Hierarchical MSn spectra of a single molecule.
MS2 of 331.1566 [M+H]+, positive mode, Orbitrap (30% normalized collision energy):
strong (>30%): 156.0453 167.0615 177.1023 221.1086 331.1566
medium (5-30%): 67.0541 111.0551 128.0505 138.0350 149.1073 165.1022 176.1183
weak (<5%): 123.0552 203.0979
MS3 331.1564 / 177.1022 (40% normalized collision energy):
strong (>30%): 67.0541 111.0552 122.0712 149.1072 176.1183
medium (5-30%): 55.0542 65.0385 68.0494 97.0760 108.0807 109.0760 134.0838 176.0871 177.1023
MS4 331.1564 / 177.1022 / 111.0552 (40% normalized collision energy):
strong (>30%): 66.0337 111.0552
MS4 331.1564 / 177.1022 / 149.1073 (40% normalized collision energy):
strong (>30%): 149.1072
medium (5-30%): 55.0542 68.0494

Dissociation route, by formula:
C17H20FN4O2+, minus C7H7FN2O gives C10H13N2O+, minus C5H6 gives C5H7N2O+
C17H20FN4O2+, minus C7H7FN2O gives C10H13N2O+, minus CO gives C9H13N2+
{"formula": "C17H19FN4O2", "smiles": "Cc1ccc(OCC2CCN(C(=O)c3cc(C)c(F)cn3)C2)nn1"}
